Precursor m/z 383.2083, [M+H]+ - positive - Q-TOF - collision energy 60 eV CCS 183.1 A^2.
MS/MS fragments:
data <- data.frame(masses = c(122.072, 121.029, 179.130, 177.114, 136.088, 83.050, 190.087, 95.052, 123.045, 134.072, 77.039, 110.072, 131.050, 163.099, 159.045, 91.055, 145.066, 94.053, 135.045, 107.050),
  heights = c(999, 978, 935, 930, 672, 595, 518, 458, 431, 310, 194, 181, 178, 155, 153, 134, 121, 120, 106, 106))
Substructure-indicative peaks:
77.039 = phenyl
Neutral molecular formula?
C21H26N4O3
Detected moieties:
amide; aniline nitrogen; benzene ring; piperazine; pyrimidine
What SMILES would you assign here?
Cc1nccc(N2CCN(C(=O)c3ccccc3OCC3CCCO3)CC2)n1
